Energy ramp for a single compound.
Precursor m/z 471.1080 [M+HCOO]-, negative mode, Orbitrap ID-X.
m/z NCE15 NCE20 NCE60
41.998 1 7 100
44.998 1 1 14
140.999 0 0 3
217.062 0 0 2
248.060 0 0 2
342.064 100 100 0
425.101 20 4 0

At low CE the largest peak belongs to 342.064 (C17H13ClN3O3-); by high CE, 41.998 (CNO-) is largest.
1. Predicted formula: C21H19ClN4O4
2. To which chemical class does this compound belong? Quinolines and derivatives / Quinoline carboxamides
3. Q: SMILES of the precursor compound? COc1cc2nccc(Oc3ccc(NC(=O)NC4CC4)c(Cl)c3)c2cc1C(N)=O
4. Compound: Lenvatinib
